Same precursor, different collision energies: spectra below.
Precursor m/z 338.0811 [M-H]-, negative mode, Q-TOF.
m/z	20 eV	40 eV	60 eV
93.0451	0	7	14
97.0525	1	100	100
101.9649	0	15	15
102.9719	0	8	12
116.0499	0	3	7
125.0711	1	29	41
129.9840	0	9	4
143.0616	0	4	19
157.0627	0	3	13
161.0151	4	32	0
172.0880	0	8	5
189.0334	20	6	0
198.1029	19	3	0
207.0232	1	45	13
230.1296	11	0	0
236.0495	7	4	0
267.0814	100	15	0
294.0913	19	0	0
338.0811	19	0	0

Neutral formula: C14H17N3O5S. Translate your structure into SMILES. COCCn1cc(S(=O)(=O)N(C)c2ccccc2C(=O)O)cn1.
